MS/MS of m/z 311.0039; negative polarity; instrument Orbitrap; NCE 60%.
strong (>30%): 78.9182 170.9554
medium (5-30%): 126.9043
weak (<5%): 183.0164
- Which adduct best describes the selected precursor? [M-H]-
- Write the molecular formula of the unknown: C12H13BrN2O3
- Looking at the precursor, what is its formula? C12H12BrN2O3-
- Which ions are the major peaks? 78.9182 Br-
- Top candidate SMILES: O=C(O)C1CCC(C(=O)Nc2ccc(Br)cn2)C1
